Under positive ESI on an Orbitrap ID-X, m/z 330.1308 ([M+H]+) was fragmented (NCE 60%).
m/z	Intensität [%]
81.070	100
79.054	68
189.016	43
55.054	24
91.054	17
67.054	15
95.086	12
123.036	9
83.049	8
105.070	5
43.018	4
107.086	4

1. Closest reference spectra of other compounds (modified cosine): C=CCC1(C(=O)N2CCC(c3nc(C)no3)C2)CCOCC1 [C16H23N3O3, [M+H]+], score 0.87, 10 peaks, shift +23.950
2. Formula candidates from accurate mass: C14H20F5NS (-0.4 ppm), C16H18F3NO3 (-1.1 ppm), C11H16FN7O4 (-3.8 ppm); 28 CHNOPSFCl formulas within 5 ppm
3. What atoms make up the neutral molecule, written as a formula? C16H18F3NO3
4. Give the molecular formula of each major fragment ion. 189.016 C8H4F3O2+; 95.086 C7H11+; 91.054 C7H7+; 83.049 C5H7O+; 81.070 C6H9+; 79.054 C6H7+; 67.054 C5H7+; 55.054 C4H7+
5. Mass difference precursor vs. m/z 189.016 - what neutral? C8H15NO
6. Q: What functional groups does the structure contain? amide; benzene ring; trifluoromethyl
7. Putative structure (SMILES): O(c1cccc(C(=O)NC2CCC23CCOCC3)c1)C(F)(F)F
